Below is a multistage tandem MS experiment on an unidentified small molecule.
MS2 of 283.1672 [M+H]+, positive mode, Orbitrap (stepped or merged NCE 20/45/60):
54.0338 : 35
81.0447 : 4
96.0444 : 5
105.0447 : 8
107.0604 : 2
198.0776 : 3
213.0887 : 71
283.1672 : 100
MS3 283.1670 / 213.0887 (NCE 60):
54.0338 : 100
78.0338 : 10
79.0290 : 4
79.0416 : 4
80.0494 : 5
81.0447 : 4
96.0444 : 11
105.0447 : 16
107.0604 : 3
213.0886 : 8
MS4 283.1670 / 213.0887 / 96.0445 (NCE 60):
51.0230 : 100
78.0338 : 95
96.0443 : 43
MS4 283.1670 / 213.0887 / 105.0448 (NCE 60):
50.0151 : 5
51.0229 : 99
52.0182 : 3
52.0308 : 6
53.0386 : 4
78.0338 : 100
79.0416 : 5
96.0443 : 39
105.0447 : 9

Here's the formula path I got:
C15H19N6+, minus C5H10 gives C10H9N6+
What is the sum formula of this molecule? C15H18N6
Report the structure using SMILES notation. CCC(CC)Nc1ccc2nnc(-c3ccccn3)n2n1
